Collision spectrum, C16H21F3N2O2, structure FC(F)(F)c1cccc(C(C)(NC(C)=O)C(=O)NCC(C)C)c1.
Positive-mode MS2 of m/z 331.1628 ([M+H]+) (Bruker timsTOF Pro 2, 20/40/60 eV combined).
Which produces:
```text
ion 74.097: 3
ion 188.069: 100
ion 230.079: 16
ion 244.132: 9
ion 258.074: 4
ion 272.127: 7
ion 289.153: 3
```
Ion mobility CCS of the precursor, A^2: 173.7
